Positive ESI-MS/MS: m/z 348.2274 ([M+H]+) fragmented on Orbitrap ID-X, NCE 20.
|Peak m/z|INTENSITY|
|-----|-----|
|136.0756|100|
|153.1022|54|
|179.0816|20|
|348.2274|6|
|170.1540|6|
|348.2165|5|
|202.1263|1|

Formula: C19H29N3O3
Smiles: Cc1ccc(CNC(=O)NC2CCC3(CCOCC3)CC2)c(=O)n1C
